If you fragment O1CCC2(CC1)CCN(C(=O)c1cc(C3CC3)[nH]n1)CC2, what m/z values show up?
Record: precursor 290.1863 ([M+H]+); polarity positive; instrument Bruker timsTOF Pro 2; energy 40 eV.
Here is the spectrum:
135.0561:100[C7H7N2O+] 156.1391:13[C9H18NO+] 77.0391:11[C6H5+] 290.1873:2[C16H24N3O2+]
Collision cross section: 173.3
